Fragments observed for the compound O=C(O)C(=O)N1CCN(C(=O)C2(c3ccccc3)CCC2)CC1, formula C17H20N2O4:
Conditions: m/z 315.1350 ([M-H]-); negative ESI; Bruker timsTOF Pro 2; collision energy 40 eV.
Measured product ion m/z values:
98.061 : 0.94 (C5H8NO-)
130.066 : 0.30 (C9H8N-)
132.082 : 1.00 (C9H10N-)
141.104 : 0.86
160.077 : 0.19 (C10H10NO-)
186.092 : 0.52 (C12H12NO-)
188.108 : 0.93 (C12H14NO-)
197.109 : 0.15 (C13H13N2-)
Ion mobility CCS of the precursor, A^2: 184.3
